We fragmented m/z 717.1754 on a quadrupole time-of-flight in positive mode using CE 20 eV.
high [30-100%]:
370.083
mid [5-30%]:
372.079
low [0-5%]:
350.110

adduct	[2M+Na]+
neutral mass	347.0924
formula	C18H18ClNO4
